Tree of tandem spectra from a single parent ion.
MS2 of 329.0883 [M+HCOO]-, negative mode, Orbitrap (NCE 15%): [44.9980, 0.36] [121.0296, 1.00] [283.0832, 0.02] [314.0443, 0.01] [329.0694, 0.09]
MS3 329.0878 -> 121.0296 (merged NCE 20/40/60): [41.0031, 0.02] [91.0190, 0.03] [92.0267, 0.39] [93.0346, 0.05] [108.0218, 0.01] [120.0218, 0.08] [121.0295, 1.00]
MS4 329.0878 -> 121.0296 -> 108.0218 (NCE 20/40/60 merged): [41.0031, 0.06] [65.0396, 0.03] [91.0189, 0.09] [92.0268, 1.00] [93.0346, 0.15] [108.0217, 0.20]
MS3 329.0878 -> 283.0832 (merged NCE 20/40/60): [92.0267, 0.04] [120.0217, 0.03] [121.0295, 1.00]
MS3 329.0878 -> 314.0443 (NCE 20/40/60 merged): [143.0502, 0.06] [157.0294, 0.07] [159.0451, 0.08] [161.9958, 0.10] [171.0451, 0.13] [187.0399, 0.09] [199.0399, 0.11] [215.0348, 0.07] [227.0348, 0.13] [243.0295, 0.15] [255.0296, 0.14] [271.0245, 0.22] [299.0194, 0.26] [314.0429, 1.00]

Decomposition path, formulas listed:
C14H17O9- -(C7H12O7)-> C7H5O2- -(CH)-> C6H4O2-
C14H17O9- -(CH2O2)-> C13H15O7-
Question: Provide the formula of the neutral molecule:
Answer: C13H16O7
Question: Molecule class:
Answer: Carbohydrates and carbohydrate conjugates
Question: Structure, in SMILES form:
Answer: O=Cc1ccc(OC2OC(CO)C(O)C(O)C2O)cc1
Question: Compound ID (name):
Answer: Helicide
